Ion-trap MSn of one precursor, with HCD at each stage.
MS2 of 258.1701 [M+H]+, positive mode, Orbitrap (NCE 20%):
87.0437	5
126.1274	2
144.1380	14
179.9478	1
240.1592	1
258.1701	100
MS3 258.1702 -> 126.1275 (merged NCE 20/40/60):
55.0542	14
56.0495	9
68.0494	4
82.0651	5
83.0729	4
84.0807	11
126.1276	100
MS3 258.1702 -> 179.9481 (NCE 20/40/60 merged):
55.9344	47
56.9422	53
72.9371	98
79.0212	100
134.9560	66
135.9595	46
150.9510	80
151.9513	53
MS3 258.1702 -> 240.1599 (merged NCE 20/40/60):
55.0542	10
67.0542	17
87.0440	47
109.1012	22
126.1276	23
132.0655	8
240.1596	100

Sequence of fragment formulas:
C13H24NO4+ -(C5H8O4)-> C8H16N+
C13H24NO4+ -(H2O)-> C13H22NO3+
1. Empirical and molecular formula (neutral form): C13H23NO4
2. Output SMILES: CCC1(CO)CCN(C(=O)C2COCCO2)CC1
